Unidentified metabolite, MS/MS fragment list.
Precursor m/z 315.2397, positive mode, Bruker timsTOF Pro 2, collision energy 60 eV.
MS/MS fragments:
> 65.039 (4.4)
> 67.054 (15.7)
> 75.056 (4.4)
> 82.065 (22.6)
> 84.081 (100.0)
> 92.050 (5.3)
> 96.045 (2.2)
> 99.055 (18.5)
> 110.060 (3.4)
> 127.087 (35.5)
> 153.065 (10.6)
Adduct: [M+H]+. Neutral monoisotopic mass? 314.2318. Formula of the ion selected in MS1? C15H31N4O3+. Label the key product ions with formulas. 127.087 C6H11N2O+; 84.081 C5H10N+; 82.065 C5H8N+. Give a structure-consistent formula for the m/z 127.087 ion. C6H11N2O+. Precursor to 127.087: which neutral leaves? C9H20N2O2. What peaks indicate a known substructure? 84.081 = tetrahydropyridinium (piperidine type). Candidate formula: C15H30N4O3. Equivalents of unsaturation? 3. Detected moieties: urea; piperidine. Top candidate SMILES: CCCC(CNC(=O)N1CCC(NC(=O)NC)CC1)OCC.
